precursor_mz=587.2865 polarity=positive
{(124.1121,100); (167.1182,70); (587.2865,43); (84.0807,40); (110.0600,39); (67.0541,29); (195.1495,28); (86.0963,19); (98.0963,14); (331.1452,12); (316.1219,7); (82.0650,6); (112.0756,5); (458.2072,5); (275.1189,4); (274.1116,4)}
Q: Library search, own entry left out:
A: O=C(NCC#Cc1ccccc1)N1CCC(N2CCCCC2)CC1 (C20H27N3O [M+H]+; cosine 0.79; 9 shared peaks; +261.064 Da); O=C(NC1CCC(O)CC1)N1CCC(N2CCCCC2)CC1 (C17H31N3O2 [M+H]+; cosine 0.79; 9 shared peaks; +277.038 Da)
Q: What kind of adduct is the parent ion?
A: [M+H]+
Q: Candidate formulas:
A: C33H38N4O6 (+0.2 ppm), C34H42N4OS2 (-1.3 ppm), C25H45ClF2N4O5S (+4.3 ppm), C27H46ClF3N2O4S (-4.6 ppm), C27H42ClF2N6O2P (+4.9 ppm); 230 CHNOPSFCl formulas within 5 ppm
Q: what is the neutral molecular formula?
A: C33H38N4O6
Q: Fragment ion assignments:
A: 195.1495 C11H19N2O+, 167.1182 C9H15N2O+, 124.1121 C8H14N+, 110.0600 C6H8NO+, 98.0963 C6H12N+, 86.0963 C5H12N+, 84.0807 C5H10N+, 67.0541 C5H7+
Q: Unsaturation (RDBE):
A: 17
Q: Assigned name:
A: irinotecan
Q: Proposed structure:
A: c1(OC(=O)N2CCC(N3CCCCC3)CC2)ccc2nc3c(c(CC)c2c1)Cn1c-3cc2c(c1=O)COC(=O)C2(O)CC
Q: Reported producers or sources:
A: Taiwanofungus camphoratus, Glycyrrhiza glabra
Q: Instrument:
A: Orbitrap ID-X
Q: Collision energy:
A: merged NCE 20/45/60
